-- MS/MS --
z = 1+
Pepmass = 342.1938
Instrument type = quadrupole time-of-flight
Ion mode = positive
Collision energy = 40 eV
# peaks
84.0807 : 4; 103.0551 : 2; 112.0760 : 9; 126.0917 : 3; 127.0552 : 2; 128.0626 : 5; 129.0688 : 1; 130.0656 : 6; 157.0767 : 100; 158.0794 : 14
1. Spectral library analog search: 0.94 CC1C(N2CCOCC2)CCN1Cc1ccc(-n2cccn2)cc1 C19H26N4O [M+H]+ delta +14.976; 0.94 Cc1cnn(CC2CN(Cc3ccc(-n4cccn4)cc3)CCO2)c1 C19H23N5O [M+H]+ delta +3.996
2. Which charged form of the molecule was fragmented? [M+H]+
3. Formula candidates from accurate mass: C18H23N5O2 (+4.0 ppm), C10H27N7O4S (+5.9 ppm), C12H28FN5O3S (-9.3 ppm); 30 CHNOPSFCl formulas within 10 ppm
4. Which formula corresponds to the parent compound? C18H23N5O2
5. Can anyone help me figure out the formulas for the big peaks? 157.0767 C10H9N2+; 126.0917 C7H12NO+; 112.0760 C6H10NO+; 84.0807 C5H10N+
6. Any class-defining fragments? 84.0807 = tetrahydropyridinium (piperidine type)
7. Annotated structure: CNC(=O)C1CCN(C(=O)NCc2ccc(-n3cccn3)cc2)CC1
8. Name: N4-methyl-N1-{[4-(1H-pyrazol-1-yl)phenyl]methyl}piperidine-1,4-dicarboxamide
